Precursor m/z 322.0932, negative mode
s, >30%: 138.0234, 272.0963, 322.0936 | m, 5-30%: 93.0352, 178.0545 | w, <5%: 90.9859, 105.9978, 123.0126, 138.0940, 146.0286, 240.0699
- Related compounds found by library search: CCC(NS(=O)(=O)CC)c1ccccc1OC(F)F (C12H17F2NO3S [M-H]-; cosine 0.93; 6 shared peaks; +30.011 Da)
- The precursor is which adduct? [M-H]-
- Give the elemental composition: C13H19F2NO4S
- PRECURSOR_FORMULA: C13H18F2NO4S-
- Can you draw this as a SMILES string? C(CC)(NS(=O)(=O)CCOC)c1ccccc1OC(F)F
- Which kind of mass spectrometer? Bruker timsTOF Pro 2
- CE: 20 eV
- Collision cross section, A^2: 166.4
